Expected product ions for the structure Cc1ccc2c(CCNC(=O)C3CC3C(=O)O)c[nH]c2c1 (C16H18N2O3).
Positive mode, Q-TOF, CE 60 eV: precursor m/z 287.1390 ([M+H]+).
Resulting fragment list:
mass:143.0736 ab:1.00 id:C10H9N+;
mass:158.0971 ab:0.18 id:C11H12N+;
mass:115.0546 ab:0.15 id:C9H7+;
mass:142.0655 ab:0.14 id:C10H8N+;
mass:157.0888 ab:0.12 id:C11H11N+;
mass:116.0620 ab:0.10;
mass:117.0584 ab:0.10 id:C8H7N+;
mass:91.0544 ab:0.07;
mass:156.0814 ab:0.06 id:C11H10N+;
mass:131.0857 ab:0.06;
mass:130.0662 ab:0.05 id:C9H8N+;
mass:131.0732 ab:0.05 id:C9H9N+
